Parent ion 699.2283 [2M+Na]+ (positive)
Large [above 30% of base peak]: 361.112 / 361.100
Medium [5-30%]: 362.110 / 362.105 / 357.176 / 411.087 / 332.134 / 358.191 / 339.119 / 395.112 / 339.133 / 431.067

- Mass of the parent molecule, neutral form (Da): 338.1213
- Formula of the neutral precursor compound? C15H19FN4O2S
- What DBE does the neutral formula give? 8
- Instrument: Bruker timsTOF Pro 2
- Energy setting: 20 eV
- CCS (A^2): 255.0
